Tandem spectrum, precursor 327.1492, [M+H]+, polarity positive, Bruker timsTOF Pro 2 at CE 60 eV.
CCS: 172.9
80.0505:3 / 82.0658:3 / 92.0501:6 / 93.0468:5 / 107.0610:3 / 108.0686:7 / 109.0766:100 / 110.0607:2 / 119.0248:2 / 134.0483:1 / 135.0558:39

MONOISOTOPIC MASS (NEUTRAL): 326.1413
Possible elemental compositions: C14H22N4O3S (+2.0 ppm), C12H24FN2O5P (+3.8 ppm), C11H21ClF2N6O (-4.4 ppm), C14H19FN4O4 (+8.9 ppm), C18H24ClFO2 (-9.1 ppm); 43 CHNOPSFCl formulas within 10 ppm
Which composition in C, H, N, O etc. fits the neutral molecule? C14H22N4O3S
Major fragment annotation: 135.0558 C7H7N2O+, 109.0766 C6H9N2+, 108.0686 C6H8N2+, 92.0501 C6H6N+
DBE: 6
In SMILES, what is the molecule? N1(S(C)(=O)=O)CCC(CNC(=O)Nc2ccncc2C)CC1
